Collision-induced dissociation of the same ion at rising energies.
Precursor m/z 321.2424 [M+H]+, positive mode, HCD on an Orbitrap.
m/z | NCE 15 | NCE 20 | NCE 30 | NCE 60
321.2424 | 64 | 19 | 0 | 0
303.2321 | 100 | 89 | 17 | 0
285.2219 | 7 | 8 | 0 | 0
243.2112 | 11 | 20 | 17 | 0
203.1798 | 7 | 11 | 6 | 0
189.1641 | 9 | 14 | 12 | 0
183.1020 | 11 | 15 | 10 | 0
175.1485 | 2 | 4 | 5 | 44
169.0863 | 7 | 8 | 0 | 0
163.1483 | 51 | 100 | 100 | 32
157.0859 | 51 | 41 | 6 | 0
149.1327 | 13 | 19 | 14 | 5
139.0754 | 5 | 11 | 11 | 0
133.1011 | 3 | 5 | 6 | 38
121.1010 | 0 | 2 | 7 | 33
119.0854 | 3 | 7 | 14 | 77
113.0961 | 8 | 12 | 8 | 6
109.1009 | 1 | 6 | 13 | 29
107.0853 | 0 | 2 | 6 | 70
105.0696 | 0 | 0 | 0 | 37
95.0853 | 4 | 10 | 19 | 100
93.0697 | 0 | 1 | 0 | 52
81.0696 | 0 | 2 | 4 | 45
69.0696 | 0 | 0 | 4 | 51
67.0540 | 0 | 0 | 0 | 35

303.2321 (C20H31O2+) rules the low-energy spectrum, and 95.0853 (C7H11+) rules the high-energy one.
fragments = 303.2321 C20H31O2+, 243.2112 C18H27+, 203.1798 C15H23+, 189.1641 C14H21+, 183.1020 C10H15O3+, 175.1485 C13H19+, 163.1483 C12H19+, 157.0859 C8H13O3+
formula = C20H32O3
smiles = CC1=CCC2C(C)(C)CCCC2(C)C12CCC(C)(CC(=O)O)O2
name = Grindelic acid
main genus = Grindelia
